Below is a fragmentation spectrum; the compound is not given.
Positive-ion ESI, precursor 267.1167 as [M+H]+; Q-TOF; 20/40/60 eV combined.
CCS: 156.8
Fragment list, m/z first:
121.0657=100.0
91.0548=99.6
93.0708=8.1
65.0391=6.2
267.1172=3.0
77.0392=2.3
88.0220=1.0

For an [M+H]+ ion, the uncharged species has mass 267.1167 - 1.0073 = 266.1094 Da.
20 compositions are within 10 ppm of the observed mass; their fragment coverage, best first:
C13H18N2O2S +2.0 ppm, 100%
C18H15FO -4.8 ppm, 100%
C15H19ClO2 +7.8 ppm, 100%
C14H19O3P +8.4 ppm, 100%
Fragment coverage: C13H18N2O2S equals C18H15FO. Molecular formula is C13H18N2O2S (+2.0 ppm, RDBE 6).
MS2 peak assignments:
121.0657 C8H9O+, loss of C5H10N2OS
93.0708 C7H9+, loss of C6H10N2O2S
91.0548 C7H7+, loss of C6H12N2O2S; benzyl/tropylium
65.0391 C5H5+, loss of C8H14N2O2S
Spectrum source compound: COc1ccccc1CN(C)C(=O)C1CSCN1, C13H18N2O2S.
